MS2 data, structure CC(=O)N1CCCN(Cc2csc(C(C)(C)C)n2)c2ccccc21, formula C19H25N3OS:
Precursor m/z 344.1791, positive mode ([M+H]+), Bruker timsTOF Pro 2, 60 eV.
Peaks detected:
intense [above 30% of base peak]:
98.007	119.061	148.100	154.069	272.122
moderate [5-30%]:
70.996	130.066	147.092
Collision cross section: 174.2
